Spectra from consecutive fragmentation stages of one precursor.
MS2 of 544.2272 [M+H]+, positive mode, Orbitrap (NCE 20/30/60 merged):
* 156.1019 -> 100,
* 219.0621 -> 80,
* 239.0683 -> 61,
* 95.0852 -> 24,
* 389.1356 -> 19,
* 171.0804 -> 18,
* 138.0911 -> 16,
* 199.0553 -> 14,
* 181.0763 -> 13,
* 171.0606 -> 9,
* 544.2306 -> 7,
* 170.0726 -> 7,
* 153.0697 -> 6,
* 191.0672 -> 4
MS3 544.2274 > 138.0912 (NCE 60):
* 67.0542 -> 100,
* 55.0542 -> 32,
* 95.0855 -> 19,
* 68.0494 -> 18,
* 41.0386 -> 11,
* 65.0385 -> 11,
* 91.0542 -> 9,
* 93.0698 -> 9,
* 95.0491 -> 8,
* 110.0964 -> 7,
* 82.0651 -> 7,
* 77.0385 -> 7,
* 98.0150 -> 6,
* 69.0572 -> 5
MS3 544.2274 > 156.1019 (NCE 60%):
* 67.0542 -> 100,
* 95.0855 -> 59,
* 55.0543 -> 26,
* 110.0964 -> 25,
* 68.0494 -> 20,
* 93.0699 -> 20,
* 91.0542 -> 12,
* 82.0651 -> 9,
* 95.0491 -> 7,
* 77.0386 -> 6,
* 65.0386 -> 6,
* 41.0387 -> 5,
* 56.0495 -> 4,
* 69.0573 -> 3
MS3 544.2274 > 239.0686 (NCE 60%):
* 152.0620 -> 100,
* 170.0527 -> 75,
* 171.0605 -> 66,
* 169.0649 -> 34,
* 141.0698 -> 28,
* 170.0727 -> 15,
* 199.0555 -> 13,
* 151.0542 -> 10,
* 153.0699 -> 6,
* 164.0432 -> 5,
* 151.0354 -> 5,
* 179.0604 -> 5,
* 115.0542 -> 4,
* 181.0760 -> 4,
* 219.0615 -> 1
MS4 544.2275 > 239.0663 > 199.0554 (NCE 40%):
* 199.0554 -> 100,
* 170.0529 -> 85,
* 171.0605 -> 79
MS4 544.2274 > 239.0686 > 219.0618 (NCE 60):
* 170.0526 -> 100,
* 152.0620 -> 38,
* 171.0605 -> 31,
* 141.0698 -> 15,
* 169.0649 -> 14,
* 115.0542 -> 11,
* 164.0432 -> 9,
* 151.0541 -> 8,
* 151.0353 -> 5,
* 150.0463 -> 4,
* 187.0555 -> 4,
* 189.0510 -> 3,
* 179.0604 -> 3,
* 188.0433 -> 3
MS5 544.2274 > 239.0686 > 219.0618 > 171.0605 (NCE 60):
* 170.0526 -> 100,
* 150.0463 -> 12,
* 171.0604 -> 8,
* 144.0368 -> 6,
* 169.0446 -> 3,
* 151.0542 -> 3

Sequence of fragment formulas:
C28H32F6NO3+ -(C20H20F6O2)-> C8H12NO+
C28H32F6NO3+ -(C20H18F6O)-> C8H14NO2+
Formula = C28H31F6NO3
Smiles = CC(c1ccc2ccc(OC3CCC(C(F)(F)F)CC3)c(C(F)(F)F)c2c1)N1C2CCC1CC(C(=O)O)C2
Name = Autotaxin modulator 1
